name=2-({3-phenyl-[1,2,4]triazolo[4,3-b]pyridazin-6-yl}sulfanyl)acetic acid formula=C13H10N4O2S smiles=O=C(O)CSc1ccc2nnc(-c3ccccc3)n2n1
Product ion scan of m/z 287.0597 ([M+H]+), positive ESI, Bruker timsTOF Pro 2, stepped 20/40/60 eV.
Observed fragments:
Peak m/z | 104.0499 | 119.0607 | 170.0717 | 197.0824 | 198.0667 | 229.0541 | 287.0599
relative abundance | 20 | 12 | 27 | 45 | 100 | 19 | 31
assignment | - | - | - | C11H9N4+ | - | C11H9N4S+ | C13H11N4O2S+
CCS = 159.1
